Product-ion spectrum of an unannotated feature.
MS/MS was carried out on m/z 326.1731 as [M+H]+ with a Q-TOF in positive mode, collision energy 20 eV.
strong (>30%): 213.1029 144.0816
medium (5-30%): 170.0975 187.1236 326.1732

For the [M+H]+ case the neutral comes to 326.1731 - 1.0073 = 325.1658 Da.
A 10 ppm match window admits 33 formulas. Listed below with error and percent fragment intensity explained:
C16H19N7O +2.2 ppm, 100%
C11H19F4N7 +6.2 ppm, 79%
C17H24FNO4 -9.6 ppm, 79%
Highest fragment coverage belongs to C16H19N7O, which deviates by +2.2 ppm and has RDBE 11.
Proposed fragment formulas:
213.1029 C13H13N2O+, loss of C3H7N5
187.1236 C12H15N2+, loss of C4H5N5O
170.0975 C12H12N+, loss of C4H8N6O
144.0816 C10H10N+, loss of C6H10N6O
Interpreted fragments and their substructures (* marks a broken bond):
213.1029 *C(=O)N1CCCn2c(cc3ccccc32)C1
187.1236 *N1CCCn2c(cc3ccccc32)C1
170.0975 *CCCn1c(C*)cc2ccccc21
Compound: N-[(2-methyl-2H-1,2,3,4-tetrazol-5-yl)methyl]-1H,2H,3H,4H,5H-[1,4]diazepino[1,2-a]indole-2-carboxamide. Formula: C16H19N7O. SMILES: Cn1nnc(CNC(=O)N2CCCn3c(cc4ccccc43)C2)n1.
